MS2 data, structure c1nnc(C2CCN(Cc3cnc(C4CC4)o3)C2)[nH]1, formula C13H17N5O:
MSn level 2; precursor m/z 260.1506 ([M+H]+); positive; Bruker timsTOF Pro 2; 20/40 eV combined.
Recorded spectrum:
strong (>30%): 94.063 109.054 122.061 124.076 129.102 140.106 151.098 171.114 260.148
medium (5-30%): 214.069
Ion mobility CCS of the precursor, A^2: 246.6
